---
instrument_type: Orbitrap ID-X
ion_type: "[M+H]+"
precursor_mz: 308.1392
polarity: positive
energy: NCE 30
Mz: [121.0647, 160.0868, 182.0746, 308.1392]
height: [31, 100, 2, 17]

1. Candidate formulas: C18H17N3O2 (-0.5 ppm), C15H21ClF3N (+1.5 ppm), C13H20F3N3S (-3.5 ppm); 16 CHNOPSFCl formulas within 5 ppm
2. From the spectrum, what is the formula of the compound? C18H17N3O2
3. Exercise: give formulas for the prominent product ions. 160.0868 C9H10N3+; 121.0647 C8H9O+
4. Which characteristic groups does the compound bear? amide; methoxy; benzene ring; pyrazole
5. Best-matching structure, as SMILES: COc1cccc(CC(=O)Nc2ccc(-c3ccn[nH]3)cc2)c1
